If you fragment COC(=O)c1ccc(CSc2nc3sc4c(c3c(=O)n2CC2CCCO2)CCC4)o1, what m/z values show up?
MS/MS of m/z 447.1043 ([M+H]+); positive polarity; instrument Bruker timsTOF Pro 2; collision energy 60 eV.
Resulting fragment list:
111.0443 100
139.0396 87
79.0178 53
165.0247 20
83.0492 19
249.0155 15
207.9887 8
68.0258 6
225.0153 5
CCS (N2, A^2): 195.5
